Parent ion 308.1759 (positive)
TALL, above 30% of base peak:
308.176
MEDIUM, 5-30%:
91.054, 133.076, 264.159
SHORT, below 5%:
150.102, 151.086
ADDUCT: [M+H]+
FORMULA: C19H21N3O
PRECURSOR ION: C19H22N3O+
FRAGMENTS: 150.102 C8H12N3+; 133.076 C8H9N2+; 91.054 C7H7+
DIAGNOSTIC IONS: 91.054 = benzyl/tropylium
SMILES: O=C(NC1CN(c2ccccn2)C1)C1CCCc2ccccc21
INSTRUMENT: Orbitrap ID-X
COLLISION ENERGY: NCE 20
